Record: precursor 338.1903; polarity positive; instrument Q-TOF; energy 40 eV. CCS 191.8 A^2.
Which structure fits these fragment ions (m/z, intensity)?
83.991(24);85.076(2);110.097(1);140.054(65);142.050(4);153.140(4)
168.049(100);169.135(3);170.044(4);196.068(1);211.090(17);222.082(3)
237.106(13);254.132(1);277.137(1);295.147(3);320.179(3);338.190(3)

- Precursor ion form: [M+H]+
- Possible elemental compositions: C17H27N3O2S (+1.9 ppm), C12H22F3N7O (-2.3 ppm), C13H27N3O7 (-5.6 ppm), C14H31N3O2S2 (-8.1 ppm); 29 CHNOPSFCl formulas within 10 ppm
- MolecularFormula: C17H27N3O2S
- For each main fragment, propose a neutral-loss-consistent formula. 295.147 C15H23N2O2S+; 237.106 C12H17N2OS+; 222.082 C11H14N2OS+; 211.090 C10H15N2OS+; 168.049 C8H10NOS+; 153.140 C9H17N2+; 140.054 C7H10NS+; 83.991 C3H2NS+
- Which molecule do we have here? 2-[4-(2-tert-butyl-1,3-thiazole-5-carbonyl)piperazin-1-yl]cyclopentan-1-ol
- Which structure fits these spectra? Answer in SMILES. C1CN(C(=O)c2cnc(C(C)(C)C)s2)CCN1C1CCCC1O
